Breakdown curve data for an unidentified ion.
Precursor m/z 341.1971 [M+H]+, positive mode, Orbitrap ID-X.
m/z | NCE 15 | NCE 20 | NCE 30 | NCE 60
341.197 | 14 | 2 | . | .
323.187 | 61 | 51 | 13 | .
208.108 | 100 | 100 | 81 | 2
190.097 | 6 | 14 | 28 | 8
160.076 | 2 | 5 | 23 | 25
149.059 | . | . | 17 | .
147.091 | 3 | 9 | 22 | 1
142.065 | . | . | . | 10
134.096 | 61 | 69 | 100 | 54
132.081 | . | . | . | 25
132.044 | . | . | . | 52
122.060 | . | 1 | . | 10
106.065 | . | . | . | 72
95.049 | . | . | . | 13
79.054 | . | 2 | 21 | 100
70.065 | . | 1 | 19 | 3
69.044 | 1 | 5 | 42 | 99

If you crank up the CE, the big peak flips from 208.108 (C10H14N3O2+) to 79.054 (C6H7+).
fragments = 323.187 C19H23N4O+, 208.108 C10H14N3O2+, 190.097 C10H12N3O+, 160.076 C10H10NO+, 147.091 C9H11N2+, 142.065 C10H8N+, 134.096 C9H12N+, 132.081 C9H10N+
formula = C19H24N4O2
smiles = O=C(NC1CC(Cn2cccn2)CC1O)N1CCCc2ccccc21
